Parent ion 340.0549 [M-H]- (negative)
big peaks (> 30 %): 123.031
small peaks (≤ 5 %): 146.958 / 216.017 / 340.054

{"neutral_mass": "341.0616", "formula": "C12H15N5O3S2", "smiles": "O=C(NCc1c[nH]nn1)c1sccc1S(=O)(=O)N1CCCC1", "instrument": "Bruker timsTOF Pro 2", "collision_energy": "20 eV", "ccs": "170.8"}
